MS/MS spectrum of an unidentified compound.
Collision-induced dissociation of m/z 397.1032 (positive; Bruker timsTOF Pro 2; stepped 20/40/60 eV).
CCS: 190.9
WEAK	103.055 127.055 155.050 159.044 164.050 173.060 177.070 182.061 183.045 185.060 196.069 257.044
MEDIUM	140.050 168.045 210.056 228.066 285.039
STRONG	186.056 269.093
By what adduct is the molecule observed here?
[M+H]+
Elemental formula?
C21H17FN2O3S
Which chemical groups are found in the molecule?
amide; thioether; benzene ring; furan; aryl fluoride
Inferred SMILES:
Cc1noc(C)c1NC(=O)c1oc2ccccc2c1CSc1ccccc1F
